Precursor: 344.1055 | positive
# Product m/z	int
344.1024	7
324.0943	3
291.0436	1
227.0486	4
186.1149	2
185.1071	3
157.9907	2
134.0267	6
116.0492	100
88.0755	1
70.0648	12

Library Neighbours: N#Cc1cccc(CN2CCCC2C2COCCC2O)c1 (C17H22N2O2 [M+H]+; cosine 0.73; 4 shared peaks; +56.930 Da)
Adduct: [M+H]+
Formula: C17H17N3O3S
Class: Pyridines and derivatives / Pyridinesulfonamides
Smiles: N#Cc1cccc(Cn2cc(S(=O)(=O)N3CCCC3)ccc2=O)c1
Name: 3-{[2-OXO-5-(PYRROLIDINE-1-SULFONYL)-1,2-DIHYDROPYRIDIN-1-YL]METHYL}BENZONITRILE
Instrument: Orbitrap ID-X
Collision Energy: 30% (normalized)
